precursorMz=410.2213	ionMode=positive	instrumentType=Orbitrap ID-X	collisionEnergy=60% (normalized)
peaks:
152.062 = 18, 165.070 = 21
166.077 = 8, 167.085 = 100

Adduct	[M+H]+
Formula	C27H27N3O
Smiles	O=C(Cc1c[nH]c2ccccc12)N1CCN(C(c2ccccc2)c2ccccc2)CC1
